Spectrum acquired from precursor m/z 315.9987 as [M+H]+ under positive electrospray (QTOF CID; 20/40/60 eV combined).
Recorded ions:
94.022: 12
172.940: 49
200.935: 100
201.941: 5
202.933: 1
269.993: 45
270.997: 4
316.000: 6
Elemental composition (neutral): C12H11BrFNO3. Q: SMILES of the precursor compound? O=C(O)C1CCCN1C(=O)c1cc(F)cc(Br)c1.
